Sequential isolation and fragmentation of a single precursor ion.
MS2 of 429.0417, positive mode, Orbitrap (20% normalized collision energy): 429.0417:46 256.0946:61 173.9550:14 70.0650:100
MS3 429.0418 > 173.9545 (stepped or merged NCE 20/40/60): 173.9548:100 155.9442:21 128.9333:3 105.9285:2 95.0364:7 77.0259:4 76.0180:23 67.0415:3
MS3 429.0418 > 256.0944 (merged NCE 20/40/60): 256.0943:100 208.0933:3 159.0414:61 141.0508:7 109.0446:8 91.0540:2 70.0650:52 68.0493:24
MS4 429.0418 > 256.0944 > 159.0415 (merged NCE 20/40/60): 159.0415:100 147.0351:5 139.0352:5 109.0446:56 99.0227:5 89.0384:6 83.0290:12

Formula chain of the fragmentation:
C18H17BrF3N2O2+ -(C13H12F3NO)-> C5H5BrNO+
C18H17BrF3N2O2+ -(C5H4BrNO)-> C13H13F3NO+ -(C5H7NO)-> C8H6F3+
1. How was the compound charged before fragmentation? [M+H]+
2. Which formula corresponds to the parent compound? C18H16BrF3N2O2
3. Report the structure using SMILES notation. O=C(Cc1cccc(C(F)(F)F)c1)N1CCC(Oc2ccc(Br)cn2)C1
